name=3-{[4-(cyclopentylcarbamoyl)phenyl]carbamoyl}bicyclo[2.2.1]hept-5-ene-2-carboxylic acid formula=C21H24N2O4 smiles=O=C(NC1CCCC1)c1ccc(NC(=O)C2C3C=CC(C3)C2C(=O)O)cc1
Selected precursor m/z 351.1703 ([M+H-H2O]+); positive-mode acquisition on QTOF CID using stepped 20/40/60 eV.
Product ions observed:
Large at m/z 174.0555 [C10H8NO2+] / 200.0349 [C11H6NO3+] / 217.0611 [C11H9N2O3+] / 285.1241 [C16H17N2O3+] / 351.1715 [C21H23N2O3+].
Medium at m/z 116.0499 [C8H6N+] / 128.0498 [C9H6N+] / 132.0449 [C8H6NO+] / 146.0605 [C9H8NO+] / 172.0400 [C10H6NO2+].
Small at m/z 77.0382 [C6H5+] / 144.0451 [C9H6NO+] / 199.0509 [C11H7N2O2+].
Ion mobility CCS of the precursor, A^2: 193.7
